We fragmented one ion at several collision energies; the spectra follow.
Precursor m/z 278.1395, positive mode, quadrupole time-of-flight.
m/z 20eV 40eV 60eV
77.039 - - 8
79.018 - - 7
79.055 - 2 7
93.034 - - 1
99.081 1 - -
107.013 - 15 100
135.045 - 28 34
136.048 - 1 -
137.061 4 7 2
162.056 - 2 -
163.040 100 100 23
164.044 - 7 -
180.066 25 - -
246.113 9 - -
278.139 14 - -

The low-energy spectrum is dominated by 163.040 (C9H7O3+), the high-energy spectrum by 107.013 (C6H3O2+).
Fragmented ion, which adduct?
[M+H]+
Label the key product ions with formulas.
180.066 C9H10NO3+; 163.040 C9H7O3+; 135.045 C8H7O2+; 107.013 C6H3O2+
Determine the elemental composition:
C15H19NO4
Annotated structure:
COCC(NC(=O)c1ccc2c(c1)OCCO2)C1CC1
